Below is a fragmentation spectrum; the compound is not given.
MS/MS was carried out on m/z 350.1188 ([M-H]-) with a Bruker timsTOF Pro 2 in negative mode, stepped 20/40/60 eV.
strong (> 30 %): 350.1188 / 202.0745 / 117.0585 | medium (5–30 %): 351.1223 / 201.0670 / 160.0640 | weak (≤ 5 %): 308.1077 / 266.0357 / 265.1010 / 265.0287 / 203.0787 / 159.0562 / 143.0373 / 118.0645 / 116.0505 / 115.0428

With [M-H]- as the ion type, we get M = 350.1188 + 1.0073 = 351.1261.
Taking C16H21N3O4S from the 77 candidates at 10 ppm (+2.3 ppm error, RDBE 8).
Peak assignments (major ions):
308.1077 C14H18N3O3S-, loss of C2H2O
265.0287 C11H9N2O4S-, loss of C5H11N
202.0745 C11H10N2O2-, loss of C5H10NO2S
201.0670 C11H9N2O2-, loss of C5H11NO2S
160.0640 C9H8N2O-, loss of C7H12NO3S
117.0585 C8H7N-, loss of C8H13N2O4S
116.0505 C8H6N-, loss of C8H14N2O4S
Matched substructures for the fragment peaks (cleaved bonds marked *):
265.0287 *S(=O)(=O)Nc1ccc(C2CC(=O)NC(=O)C2)cc1
202.0745 *Nc1ccc(C2CC(=O)NC(=O)C2)cc1
201.0670 *Nc1ccc(C2CC(=O)NC(=O)C2)cc1
Identified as CC1CCN(S(=O)(=O)Nc2ccc(C3CC(=O)NC(=O)C3)cc2)C1 (molecular formula C16H21N3O4S).
